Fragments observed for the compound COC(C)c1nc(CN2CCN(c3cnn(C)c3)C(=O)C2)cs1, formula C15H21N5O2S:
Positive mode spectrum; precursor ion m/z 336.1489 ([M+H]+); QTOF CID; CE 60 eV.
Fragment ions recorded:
<peaks>
70.9954:32
82.0654:33 (C5H8N+)
83.0605:38 (C4H7N2+)
95.0605:30 (C5H7N2+)
98.0065:15 (C4H4NS+)
107.0607:14 (C6H7N2+)
108.0562:28 (C5H6N3+)
109.0643:15
109.0769:15 (C6H9N2+)
110.0716:46 (C5H8N3+)
122.0712:14 (C6H8N3+)
124.0226:100 (C6H6NS+)
124.0881:38 (C6H10N3+)
126.0377:53 (C6H8NS+)
134.0719:25 (C7H8N3+)
136.0876:17 (C7H10N3+)
137.0831:15 (C6H9N4+)
149.0831:37 (C7H9N4+)
151.0992:17 (C7H11N4+)
218.0627:14
</peaks>
